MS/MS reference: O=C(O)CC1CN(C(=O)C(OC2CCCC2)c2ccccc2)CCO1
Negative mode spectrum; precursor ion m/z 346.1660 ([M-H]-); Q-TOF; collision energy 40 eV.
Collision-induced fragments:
77.040 (21), 97.066 (100), 105.036 (3), 107.050 (4), 117.034 (2), 144.067 (14), 149.025 (5), 173.061 (10), 173.097 (4), 175.113 (30), 186.091 (7), 188.072 (2), 192.065 (9), 233.106 (2)
Ion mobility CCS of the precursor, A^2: 187.8
